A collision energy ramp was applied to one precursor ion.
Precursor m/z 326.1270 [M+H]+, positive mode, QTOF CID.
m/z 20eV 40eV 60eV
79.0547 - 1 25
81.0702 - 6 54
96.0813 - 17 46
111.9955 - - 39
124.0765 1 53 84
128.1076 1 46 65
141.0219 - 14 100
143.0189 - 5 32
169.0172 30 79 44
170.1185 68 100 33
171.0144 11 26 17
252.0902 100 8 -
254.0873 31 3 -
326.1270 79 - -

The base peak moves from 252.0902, C12H15ClN3O+, at the lowest energy to 141.0219, C6H6ClN2+, at the highest.
1. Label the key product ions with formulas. 252.0902 C12H15ClN3O+, 170.1185 C9H16NO2+, 169.0172 C7H6ClN2O+, 141.0219 C6H6ClN2+, 128.1076 C7H14NO+, 124.0765 C7H10NO+, 111.9955 C5H3ClN+, 96.0813 C6H10N+
2. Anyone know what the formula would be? C15H20ClN3O3
3. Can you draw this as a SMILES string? COC(=O)CC1CCCCN1CC(=O)Nc1ccc(Cl)cn1
